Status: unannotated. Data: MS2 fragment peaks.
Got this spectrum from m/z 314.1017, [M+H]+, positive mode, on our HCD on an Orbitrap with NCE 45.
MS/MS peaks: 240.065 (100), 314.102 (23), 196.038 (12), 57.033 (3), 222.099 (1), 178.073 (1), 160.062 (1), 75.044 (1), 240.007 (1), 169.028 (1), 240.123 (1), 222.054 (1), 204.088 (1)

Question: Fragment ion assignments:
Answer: 240.065 C9H11ClN5O+; 196.038 C7H7ClN5+
Question: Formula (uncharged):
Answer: C12H16ClN5O3
Question: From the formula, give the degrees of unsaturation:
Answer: 7
Question: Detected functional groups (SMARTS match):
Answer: alcohol, morpholine, imidazole, pyrimidine, aryl chloride
Question: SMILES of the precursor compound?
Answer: OCC(O)Cn1cnc(Cl)c2nc(N3CCOCC3)nc1-2
Question: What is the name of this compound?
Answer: 3-[6-chloro-8-(4-morpholinyl)-3H-purin-3-yl]-1,2-propanediol
